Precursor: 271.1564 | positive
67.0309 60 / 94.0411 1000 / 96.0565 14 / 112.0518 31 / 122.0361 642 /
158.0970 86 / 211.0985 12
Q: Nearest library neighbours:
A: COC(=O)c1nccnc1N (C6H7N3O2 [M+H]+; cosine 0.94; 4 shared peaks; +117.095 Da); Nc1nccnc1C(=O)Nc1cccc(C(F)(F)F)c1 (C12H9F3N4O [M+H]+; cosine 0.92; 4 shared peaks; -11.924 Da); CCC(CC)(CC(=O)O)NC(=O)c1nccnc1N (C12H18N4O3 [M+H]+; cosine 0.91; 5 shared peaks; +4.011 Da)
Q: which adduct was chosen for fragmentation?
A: [M+H]+
Q: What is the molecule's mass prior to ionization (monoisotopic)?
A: 270.1481
Q: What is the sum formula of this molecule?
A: C15H18N4O
Q: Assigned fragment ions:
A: 158.0970 C11H12N+; 122.0361 C5H4N3O+; 94.0411 C4H4N3+
Q: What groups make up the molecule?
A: amide, benzene ring
Q: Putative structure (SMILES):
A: Cc1cccc(C(C)C)c1NC(=O)c1cnc(N)cn1
Q: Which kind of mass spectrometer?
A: Bruker timsTOF Pro 2
Q: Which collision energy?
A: 40 eV
Q: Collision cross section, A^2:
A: 165.2
